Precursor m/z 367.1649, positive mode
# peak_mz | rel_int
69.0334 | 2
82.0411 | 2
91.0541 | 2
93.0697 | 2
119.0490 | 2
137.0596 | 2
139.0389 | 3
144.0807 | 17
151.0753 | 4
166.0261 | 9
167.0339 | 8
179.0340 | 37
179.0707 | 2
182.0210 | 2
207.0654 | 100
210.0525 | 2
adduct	[M+H]+
neutral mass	366.1580
formula	C21H22N2O4
fragments	207.0654 C11H11O4+, 179.0340 C9H7O4+, 167.0339 C8H7O4+, 166.0261 C8H6O4+, 151.0753 C9H11O2+, 144.0807 C10H10N+
class	Indoles and derivatives
smiles	COc1cc2c(cc1C(=O)NCCc1c[nH]c3ccccc13)OCCCO2
name	N-[2-(1H-indol-3-yl)ethyl]-8-methoxy-3,4-dihydro-2H-1,5-benzodioxepine-7-carboxamide
instrument	Orbitrap ID-X
collision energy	60% (normalized)
